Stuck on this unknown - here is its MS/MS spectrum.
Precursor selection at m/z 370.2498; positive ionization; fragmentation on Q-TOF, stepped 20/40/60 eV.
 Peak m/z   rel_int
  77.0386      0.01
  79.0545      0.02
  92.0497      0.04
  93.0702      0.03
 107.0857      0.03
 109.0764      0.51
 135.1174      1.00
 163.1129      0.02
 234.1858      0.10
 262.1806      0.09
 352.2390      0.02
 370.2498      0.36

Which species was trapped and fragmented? [M+H]+
What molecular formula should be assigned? C22H31N3O2
Structure, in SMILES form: c1cc(C)nc(NC(=O)C(NC(=O)C23CC4CC(CC(C4)C2)C3)C(C)C)c1
Molecule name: 2-[(adamantan-1-yl)formamido]-3-methyl-N-(6-methylpyridin-2-yl)butanamide
